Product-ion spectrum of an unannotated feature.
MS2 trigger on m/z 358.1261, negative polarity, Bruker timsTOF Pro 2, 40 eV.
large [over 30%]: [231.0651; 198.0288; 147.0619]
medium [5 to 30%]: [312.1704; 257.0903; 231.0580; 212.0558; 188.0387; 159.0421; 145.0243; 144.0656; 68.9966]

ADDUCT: [M-H]-
FORMULA: C17H20F3NO4
SMILES: CC(CC(=O)N1CCOC(CC(=O)O)C1)c1ccccc1C(F)(F)F
NAME: 2-(4-{3-[2-(trifluoromethyl)phenyl]butanoyl}morpholin-2-yl)acetic acid
